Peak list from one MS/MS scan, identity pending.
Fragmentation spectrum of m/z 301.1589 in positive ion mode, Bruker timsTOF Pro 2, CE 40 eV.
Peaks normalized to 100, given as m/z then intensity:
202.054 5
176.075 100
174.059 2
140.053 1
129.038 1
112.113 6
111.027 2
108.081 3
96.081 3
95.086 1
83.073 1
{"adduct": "[M+H]+", "formula": "C14H24N2O3S", "smiles": "CC1(C)CC(NC(=O)N2CC3CS(=O)(=O)CC3(C)C2)C1"}
